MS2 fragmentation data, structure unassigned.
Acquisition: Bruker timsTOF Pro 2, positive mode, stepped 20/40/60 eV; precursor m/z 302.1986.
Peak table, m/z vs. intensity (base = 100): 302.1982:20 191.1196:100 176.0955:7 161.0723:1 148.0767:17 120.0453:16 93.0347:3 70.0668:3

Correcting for [M+H]+, the parent compound comes out at 302.1986 - 1.0073 = 301.1913 Da.
The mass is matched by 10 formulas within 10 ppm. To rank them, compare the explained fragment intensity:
C13H24FN5O2 -0.3 ppm, 100%
C16H23N5O +3.5 ppm, 100%
C8H25ClFN9 +2.6 ppm, 92%
Rather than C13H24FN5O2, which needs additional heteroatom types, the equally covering C16H23N5O is selected (+3.5 ppm, RDBE 8).
So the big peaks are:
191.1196 C11H15N2O+, loss of C5H9N3
148.0767 C9H10NO+, loss of C7H14N4
120.0453 C7H6NO+, loss of C9H18N4
70.0668 C4H8N+, loss of C12H16N4O
Proposed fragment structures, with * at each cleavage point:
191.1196 *CN1CCN(c2ccc(O)cc2)CC1
The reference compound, CCc1nnc(CN2CCN(c3ccc(O)cc3)CC2)n1C, has the formula C16H23N5O.
